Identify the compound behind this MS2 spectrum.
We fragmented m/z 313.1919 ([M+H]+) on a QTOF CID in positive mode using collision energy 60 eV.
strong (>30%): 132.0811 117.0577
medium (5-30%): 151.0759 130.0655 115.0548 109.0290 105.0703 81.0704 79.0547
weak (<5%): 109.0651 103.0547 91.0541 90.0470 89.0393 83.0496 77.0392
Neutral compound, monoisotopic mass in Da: 312.1838
What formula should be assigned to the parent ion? C19H25N2O2+
Dominant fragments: 151.0759 C9H11O2+, 132.0811 C9H10N+, 130.0655 C9H8N+, 117.0577 C8H7N+, 115.0548 C9H7+, 105.0703 C8H9+, 81.0704 C6H9+, 79.0547 C6H7+
Fragment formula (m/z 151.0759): C9H11O2+
Lost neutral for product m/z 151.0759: C10H14N2
Elemental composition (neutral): C19H24N2O2
Rings/DBs: 9
Predicted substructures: amide, pyridine, furan
Please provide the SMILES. Cc1oc(C(C)C)cc1C(=O)N(C)C1CCCc2cccnc21
